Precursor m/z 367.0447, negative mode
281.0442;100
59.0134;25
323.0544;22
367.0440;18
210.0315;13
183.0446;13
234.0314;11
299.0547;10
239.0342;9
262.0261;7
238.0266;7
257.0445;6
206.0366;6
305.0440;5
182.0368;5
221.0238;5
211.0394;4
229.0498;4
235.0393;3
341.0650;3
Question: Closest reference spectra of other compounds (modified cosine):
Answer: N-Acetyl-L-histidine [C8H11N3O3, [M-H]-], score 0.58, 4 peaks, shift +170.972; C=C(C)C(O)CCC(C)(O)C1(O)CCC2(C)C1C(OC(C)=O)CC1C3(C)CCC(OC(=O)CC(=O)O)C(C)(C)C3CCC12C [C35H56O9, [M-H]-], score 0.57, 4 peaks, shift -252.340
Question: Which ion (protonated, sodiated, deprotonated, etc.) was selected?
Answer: [M-H]-
Question: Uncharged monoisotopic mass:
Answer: 368.0532
Question: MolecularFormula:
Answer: C19H12O8
Question: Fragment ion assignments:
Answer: 323.0544 C18H11O6-, 299.0547 C16H11O6-, 281.0442 C16H9O5-, 234.0314 C15H6O3-, 59.0134 C2H3O2-
Question: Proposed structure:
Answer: CC(=O)Oc1cccc2c1C(=O)c1c(OC(C)=O)cc(C(=O)O)cc1C2=O
Question: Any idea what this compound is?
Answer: Diacerein
Question: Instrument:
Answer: Orbitrap ID-X
Question: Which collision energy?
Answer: stepped or merged NCE 15/20/60
